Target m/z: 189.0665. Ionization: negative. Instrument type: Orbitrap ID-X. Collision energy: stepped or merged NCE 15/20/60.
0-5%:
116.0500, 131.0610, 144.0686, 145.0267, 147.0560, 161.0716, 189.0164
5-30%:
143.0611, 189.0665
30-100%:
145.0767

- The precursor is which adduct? [M-H]-
- Monoisotopic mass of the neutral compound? 190.0742
- State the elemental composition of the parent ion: C10H9N2O2-
- From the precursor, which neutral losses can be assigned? CO2 (carbon dioxide) to 145.0767, CH2O2 (formic acid (or H2O + CO)) to 143.0611
- Which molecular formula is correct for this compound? C10H10N2O2
- Rings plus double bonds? 7
- What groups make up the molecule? carboxylic acid, benzene ring, imidazole
- Please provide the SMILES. Cc1ccc2c(c1)ncn2CC(=O)O
- Library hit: 2-(5-methyl-1H-1,3-benzodiazol-1-yl)acetic acid
